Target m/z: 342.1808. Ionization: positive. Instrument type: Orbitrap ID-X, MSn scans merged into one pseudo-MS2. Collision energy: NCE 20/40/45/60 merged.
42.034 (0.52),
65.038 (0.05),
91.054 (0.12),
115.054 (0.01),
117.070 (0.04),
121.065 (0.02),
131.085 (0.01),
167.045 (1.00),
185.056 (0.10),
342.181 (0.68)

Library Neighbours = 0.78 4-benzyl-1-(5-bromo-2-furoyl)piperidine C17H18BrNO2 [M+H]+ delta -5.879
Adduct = [M+H]+
Formula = C19H23N3O3
Fragments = 167.045 C7H7N2O3+; 91.054 C7H7+; 42.034 C2H4N+
Groups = amide; methoxy; benzene ring; piperidine; pyrimidine
Smiles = c1cccc(CC2CCN(C(=O)c3c(OC)ncnc3OC)CC2)c1
